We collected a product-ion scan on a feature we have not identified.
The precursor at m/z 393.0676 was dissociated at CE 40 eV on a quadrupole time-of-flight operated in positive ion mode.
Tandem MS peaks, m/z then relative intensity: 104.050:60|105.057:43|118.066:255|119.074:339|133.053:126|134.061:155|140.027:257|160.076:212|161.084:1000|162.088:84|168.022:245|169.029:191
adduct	[M+H]+
formula	C18H17ClN2O4S
smiles	CC(=O)N1CCc2cc(S(=O)(=O)N3CCOc4c(Cl)cccc43)ccc21
name	1-{5-[(8-chloro-3,4-dihydro-2H-1,4-benzoxazin-4-yl)sulfonyl]-2,3-dihydro-1H-indol-1-yl}ethan-1-one
